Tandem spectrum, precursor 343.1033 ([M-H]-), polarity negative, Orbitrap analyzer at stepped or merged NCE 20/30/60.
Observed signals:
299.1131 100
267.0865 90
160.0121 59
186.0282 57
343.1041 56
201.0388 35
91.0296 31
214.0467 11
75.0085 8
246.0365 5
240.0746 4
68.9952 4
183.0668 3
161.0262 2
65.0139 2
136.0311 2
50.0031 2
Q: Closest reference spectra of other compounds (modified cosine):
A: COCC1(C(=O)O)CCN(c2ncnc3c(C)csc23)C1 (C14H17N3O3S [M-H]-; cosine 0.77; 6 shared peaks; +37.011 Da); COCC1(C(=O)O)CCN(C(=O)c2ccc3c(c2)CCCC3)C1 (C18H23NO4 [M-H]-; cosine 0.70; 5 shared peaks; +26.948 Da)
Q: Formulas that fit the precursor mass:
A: C15H20O9 (-0.5 ppm), C18H23Cl2FO (-1.2 ppm), C14H15F3N4O3 (+2.8 ppm), C15H24Cl2F2O2 (-4.5 ppm); 42 CHNOPSFCl formulas within 5 ppm
Q: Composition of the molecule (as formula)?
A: C14H15F3N4O3
Q: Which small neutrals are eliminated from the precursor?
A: CO2 (carbon dioxide) to 299.1131
Q: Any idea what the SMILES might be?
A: COCC1(C(=O)O)CCN(c2nccn3nc(C(F)(F)F)cc23)C1
